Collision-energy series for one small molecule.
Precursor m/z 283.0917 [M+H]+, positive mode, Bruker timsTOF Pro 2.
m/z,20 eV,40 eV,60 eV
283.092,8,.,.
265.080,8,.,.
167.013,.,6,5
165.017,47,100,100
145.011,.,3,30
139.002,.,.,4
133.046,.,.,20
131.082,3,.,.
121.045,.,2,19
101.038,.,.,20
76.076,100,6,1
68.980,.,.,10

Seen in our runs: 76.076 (C3H10NO+) tops the low-energy scan, 165.017 (C9H6FS+) tops the high-energy scan.
1. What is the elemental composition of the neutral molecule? C13H15FN2O2S
2. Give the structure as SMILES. CC(O)CNC(=O)NCc1cc2cc(F)ccc2s1
3. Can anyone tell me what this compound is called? 1-[(5-fluoro-1-benzothiophen-2-yl)methyl]-3-[(2R)-2-hydroxypropyl]urea
